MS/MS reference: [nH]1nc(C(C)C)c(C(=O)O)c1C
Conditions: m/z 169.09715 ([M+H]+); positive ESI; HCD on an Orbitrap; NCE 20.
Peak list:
TALL, > 30 % | 169.09701
MEDIUM, 5–30 % | 127.04991	83.06000
SHORT, ≤ 5 % | 125.10701	109.03933
